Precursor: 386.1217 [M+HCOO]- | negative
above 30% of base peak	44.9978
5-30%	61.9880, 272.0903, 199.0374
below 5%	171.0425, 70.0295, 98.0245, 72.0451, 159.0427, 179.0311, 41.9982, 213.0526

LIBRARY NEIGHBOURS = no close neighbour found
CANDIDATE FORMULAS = C17H18F3NO3 (-1.1 ppm), C12H19ClF3N5O (+1.4 ppm), C11H19F3N5O2P (+1.9 ppm), C20H17F2NO2 (+2.2 ppm), C14H19N3O7 (+3.5 ppm); 32 CHNOPSFCl formulas within 5 ppm
FORMULA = C17H18F3NO3
FRAGMENTS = 272.0903 C13H13F3NO2-; 199.0374 C10H6F3O-; 171.0425 C9H6F3-; 159.0427 C8H6F3-; 98.0245 C4H4NO2-; 72.0451 C3H6NO-; 70.0295 C3H4NO-
SMILES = CC(O)(CNC(=O)CCc1ccc(C(F)(F)F)cc1)c1ccco1
INSTRUMENT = Orbitrap ID-X
COLLISION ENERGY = 60% (normalized)
